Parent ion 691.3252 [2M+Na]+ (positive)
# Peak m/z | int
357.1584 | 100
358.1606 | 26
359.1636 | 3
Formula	C21H22N2O2
Fragments	357.1584 C21H22N2NaO2+
Instrument	Bruker timsTOF Pro 2
Collision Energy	40 eV
Ccs	252.8
